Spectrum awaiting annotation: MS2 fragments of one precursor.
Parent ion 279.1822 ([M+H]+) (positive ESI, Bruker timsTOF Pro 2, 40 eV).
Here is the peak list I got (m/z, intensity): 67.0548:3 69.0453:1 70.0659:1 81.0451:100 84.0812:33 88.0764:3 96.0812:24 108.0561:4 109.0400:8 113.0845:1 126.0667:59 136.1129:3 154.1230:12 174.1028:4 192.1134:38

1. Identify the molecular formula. C14H22N4O2
2. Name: N-[(1R,2S)-2-(3-hydroxypyrrolidin-1-yl)cyclopentyl]-2-(1H-pyrazol-1-yl)acetamide
3. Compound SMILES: O=C(Cn1cccn1)NC1CCCC1N1CCC(O)C1
